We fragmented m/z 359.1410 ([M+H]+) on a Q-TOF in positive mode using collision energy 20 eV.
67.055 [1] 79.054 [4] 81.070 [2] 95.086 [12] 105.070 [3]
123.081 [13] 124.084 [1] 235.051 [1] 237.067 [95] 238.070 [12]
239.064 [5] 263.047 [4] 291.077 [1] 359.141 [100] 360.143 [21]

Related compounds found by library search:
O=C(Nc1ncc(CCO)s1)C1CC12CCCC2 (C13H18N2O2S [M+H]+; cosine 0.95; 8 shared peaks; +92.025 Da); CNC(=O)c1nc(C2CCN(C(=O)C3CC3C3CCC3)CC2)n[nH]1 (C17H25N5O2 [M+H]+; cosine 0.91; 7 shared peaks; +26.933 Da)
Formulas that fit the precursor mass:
C12H19FN8O2S (+0.4 ppm), C14H23ClN6OS (-1.5 ppm), C17H21F3N2OS (+2.9 ppm); 92 CHNOPSFCl formulas within 10 ppm
Top-ranked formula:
C17H21F3N2OS
Composition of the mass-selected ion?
C17H22F3N2OS+
Identify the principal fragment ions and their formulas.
263.047 C10H10F3N2OS+; 237.067 C9H12F3N2S+; 123.081 C8H11O+; 95.086 C7H11+; 79.054 C6H7+
Rings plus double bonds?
7
Canonical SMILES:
O=C(C1CC1C1CCC1)N1CCC(c2nc(C(F)(F)F)cs2)CC1
Substance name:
rac-1-[(1R,2S)-2-cyclobutylcyclopropanecarbonyl]-4-[4-(trifluoromethyl)-1,3-thiazol-2-yl]piperidine
